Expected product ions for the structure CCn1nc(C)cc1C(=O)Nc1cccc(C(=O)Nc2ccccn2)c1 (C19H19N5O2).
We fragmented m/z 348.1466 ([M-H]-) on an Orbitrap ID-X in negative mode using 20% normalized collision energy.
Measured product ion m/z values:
348.1464 100; 238.0619 17
